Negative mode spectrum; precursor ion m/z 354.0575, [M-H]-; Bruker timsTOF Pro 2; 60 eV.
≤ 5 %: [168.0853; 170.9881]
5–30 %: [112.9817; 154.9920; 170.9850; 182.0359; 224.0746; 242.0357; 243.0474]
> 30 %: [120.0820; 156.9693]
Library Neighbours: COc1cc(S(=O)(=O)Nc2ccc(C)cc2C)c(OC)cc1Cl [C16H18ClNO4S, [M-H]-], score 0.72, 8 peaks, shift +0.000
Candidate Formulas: C16H18ClNO4S (+0.8 ppm), C12H20Cl2N3O3P (+8.0 ppm), C17H8F3N5O (-9.3 ppm); 117 CHNOPSFCl formulas within 10 ppm
Formula: C16H18ClNO4S
Fragments: 154.9920 C7H4ClO2-; 120.0820 C8H10N-
Groups: methoxy, aniline nitrogen, sulfonamide, benzene ring, aryl chloride
Smiles: COc1cc(S(=O)(=O)Nc2cccc(C)c2C)c(OC)cc1Cl
